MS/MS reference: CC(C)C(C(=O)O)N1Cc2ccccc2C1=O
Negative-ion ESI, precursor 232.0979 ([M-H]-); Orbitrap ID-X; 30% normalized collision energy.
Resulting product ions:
LARGE	188.108,41.998
MEDIUM	170.097,91.055
SMALL	232.097,186.092,144.045,120.045,119.050
